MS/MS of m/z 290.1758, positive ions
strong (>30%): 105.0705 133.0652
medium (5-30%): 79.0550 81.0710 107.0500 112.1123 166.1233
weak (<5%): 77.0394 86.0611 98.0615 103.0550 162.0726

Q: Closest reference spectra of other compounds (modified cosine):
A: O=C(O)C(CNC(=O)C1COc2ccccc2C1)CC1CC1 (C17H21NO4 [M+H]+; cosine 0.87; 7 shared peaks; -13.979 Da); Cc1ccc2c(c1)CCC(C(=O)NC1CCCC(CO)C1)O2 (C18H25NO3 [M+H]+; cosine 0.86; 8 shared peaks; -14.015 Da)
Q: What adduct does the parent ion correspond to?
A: [M+H]+
Q: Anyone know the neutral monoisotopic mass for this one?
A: 289.1678
Q: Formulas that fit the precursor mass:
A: C17H23NO3 (+2.5 ppm), C15H25F2NS (+3.3 ppm), C10H20FN7O2 (+7.9 ppm), C14H27NO3S (-9.1 ppm); 11 CHNOPSFCl formulas within 10 ppm
Q: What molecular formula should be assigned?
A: C17H23NO3
Q: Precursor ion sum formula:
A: C17H24NO3+
Q: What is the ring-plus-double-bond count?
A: 7
Q: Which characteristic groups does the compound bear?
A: amide, alcohol, benzene ring
Q: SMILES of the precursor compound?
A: CN(CC1(O)CCCC1)C(=O)C1CCc2ccccc2O1
Q: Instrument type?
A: Bruker timsTOF Pro 2
Q: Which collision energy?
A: 40 eV
Q: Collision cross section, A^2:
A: 243.5
